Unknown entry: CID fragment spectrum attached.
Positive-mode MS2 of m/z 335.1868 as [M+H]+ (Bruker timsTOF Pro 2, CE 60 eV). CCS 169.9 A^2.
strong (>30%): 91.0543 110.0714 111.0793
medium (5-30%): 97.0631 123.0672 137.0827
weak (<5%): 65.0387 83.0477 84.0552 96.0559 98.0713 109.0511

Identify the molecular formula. C20H22N4O. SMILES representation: Cc1nnc2n1CCN(Cc1ccc(OCc3ccccc3)cc1)C2.
